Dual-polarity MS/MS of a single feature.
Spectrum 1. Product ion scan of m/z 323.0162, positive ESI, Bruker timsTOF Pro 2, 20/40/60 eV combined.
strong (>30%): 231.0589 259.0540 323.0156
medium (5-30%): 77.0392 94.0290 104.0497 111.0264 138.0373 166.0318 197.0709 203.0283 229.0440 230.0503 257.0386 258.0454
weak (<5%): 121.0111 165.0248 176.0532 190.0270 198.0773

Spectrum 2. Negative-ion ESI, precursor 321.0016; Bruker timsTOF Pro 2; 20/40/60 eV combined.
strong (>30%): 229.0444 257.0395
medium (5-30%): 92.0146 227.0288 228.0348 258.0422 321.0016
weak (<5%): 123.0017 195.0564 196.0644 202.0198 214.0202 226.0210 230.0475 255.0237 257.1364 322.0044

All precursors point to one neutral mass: 322.0089 from 323.0162 as [M+H]+, 322.0089 from 321.0016 as [M-H]-.
Formula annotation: C13H10N2O4S2. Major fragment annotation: from the [M-H]- precursor, 257.0395 C13H9N2O2S-, 255.0237 C13H7N2O2S-, 229.0444 C12H9N2OS-, 227.0288 C12H7N2OS-. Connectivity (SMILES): c12sc3nc(-c4ccco4)[nH]c(=O)c3c1CCS(=O)(=O)C2.
